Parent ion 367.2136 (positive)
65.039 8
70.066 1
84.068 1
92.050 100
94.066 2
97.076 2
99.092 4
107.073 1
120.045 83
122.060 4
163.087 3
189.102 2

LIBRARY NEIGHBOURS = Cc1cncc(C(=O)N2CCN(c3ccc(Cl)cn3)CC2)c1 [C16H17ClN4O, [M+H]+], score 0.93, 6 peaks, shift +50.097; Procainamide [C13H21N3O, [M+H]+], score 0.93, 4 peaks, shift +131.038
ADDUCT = [M+H]+
CANDIDATE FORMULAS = C21H26N4O2 (+2.0 ppm), C17H32ClFN2O3 (-6.1 ppm), C18H30N4O2S (-7.2 ppm), C19H25F3N4 (+8.7 ppm), C17H22N10 (+9.4 ppm); 42 CHNOPSFCl formulas within 10 ppm
FORMULA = C21H26N4O2
FRAGMENTS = 122.060 C7H8NO+, 120.045 C7H6NO+, 99.092 C5H11N2+, 92.050 C6H6N+, 65.039 C5H5+
RDBE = 11
SMILES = Cc1ccc(C(=O)N2CCN(CC(=O)Nc3c(C)cccc3C)CC2)cn1
NAME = N-(2,6-dimethylphenyl)-2-[4-(6-methylpyridine-3-carbonyl)piperazin-1-yl]acetamide
INSTRUMENT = Bruker timsTOF Pro 2
COLLISION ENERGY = 60 eV
CCS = 198.7
